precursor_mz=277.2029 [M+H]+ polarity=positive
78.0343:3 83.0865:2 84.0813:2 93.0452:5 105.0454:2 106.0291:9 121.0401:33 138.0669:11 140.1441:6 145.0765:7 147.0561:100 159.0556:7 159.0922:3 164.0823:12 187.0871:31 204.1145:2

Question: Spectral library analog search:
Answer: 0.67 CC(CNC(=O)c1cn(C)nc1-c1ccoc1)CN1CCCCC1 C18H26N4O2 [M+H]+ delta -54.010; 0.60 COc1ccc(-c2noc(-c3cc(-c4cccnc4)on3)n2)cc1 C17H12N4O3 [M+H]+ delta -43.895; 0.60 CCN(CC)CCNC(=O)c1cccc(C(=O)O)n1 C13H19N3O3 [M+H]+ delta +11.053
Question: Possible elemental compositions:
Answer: C15H24N4O (+2.2 ppm), C13H29N2O2P (-3.8 ppm), C15H32S2 (+3.9 ppm), C14H28O5 (+7.1 ppm), C12H28N4OS (-10.0 ppm); 8 CHNOPSFCl formulas within 10 ppm
Question: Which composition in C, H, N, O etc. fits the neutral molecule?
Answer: C15H24N4O
Question: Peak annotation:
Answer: 187.0871 C11H11N2O+, 147.0561 C8H7N2O+, 121.0401 C6H5N2O+
Question: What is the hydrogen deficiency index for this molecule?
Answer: 6
Question: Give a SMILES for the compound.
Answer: c1ccc(C(N)=O)c(NC2CC(C)(C)NC(C)(C)C2)n1
Question: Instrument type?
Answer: Bruker timsTOF Pro 2
Question: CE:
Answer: 40 eV
Question: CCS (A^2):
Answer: 163.5
